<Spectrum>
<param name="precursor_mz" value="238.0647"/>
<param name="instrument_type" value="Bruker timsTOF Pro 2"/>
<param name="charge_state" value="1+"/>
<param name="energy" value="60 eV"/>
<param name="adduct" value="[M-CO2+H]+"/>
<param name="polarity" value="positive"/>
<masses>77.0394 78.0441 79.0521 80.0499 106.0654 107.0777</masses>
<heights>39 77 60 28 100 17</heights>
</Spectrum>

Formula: C11H11N3O4S. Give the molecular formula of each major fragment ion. 106.0654 C7H8N+, 77.0394 C6H5+. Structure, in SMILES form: Cc1cc(NS(=O)(=O)c2cn[nH]c2)ccc1C(=O)O.
